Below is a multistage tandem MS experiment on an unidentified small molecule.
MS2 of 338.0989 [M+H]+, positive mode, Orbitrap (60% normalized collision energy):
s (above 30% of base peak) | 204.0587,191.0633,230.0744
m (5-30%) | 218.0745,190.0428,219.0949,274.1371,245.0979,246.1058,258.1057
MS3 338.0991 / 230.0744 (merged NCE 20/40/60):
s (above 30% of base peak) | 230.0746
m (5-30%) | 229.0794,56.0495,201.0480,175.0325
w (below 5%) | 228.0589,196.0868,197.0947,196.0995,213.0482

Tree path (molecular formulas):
C15H20N3O2S2+, minus C3H8O2S gives C12H12N3S+
- Molecular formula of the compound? C15H19N3O2S2
- SMILES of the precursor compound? CC1(C)CN(c2ncnc3sc4c(c23)CCC4)CCS1(=O)=O
